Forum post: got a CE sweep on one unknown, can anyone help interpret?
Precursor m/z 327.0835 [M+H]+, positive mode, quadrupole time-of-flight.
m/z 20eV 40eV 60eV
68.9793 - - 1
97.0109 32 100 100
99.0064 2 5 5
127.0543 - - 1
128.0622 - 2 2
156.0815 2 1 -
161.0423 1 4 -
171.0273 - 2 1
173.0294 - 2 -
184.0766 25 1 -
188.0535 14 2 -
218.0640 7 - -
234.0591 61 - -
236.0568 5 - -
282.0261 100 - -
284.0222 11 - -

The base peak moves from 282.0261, C12H12NO3S2+, at the lowest energy to 97.0109, C5H5S+, at the highest.
Identify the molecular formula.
C14H18N2O3S2
In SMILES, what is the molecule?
c1cc(NCc2cccs2)cc(OC)c1S(=O)(=O)N(C)C
